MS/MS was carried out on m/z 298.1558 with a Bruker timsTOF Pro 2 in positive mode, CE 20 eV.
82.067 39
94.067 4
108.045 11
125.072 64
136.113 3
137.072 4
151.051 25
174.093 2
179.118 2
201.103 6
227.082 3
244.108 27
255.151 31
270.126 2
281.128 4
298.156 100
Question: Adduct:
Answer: [M+H]+
Question: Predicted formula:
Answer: C17H19N3O2
Question: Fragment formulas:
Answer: 255.151 C16H19N2O+, 244.108 C13H14N3O2+, 151.051 C7H7N2O2+, 125.072 C6H9N2O+, 82.067 C5H8N+
Question: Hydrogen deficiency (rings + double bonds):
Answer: 10
Question: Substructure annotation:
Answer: amide, benzene ring
Question: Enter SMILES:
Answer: Cn1cc(C(N)=O)cc1C(=O)Nc1ccc(C2CCC2)cc1
Question: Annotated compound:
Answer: N2-(4-cyclobutylphenyl)-1-methyl-1H-pyrrole-2,4-dicarboxamide
